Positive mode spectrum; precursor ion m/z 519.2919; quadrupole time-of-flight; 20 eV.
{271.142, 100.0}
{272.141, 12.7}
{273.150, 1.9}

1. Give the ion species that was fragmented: [2M+Na]+
2. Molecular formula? C14H20N2O2
